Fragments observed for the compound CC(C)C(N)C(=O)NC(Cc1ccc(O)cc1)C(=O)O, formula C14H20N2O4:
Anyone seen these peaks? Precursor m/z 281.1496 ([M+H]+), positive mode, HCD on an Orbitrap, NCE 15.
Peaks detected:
strong (>30%): 72.0809
medium (5-30%): 182.0818 281.1506
weak (<5%): 136.0761 55.0544 165.0552
